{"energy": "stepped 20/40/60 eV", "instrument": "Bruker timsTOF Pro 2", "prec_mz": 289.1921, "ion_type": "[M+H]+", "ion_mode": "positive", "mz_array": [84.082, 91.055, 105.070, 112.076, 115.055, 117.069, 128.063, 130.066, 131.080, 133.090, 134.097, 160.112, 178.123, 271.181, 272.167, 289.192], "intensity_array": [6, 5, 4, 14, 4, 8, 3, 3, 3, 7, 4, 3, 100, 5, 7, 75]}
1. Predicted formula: C17H24N2O2
2. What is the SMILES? Cc1ccccc1C1CN(C(=O)C2CCCC2N)CCO1
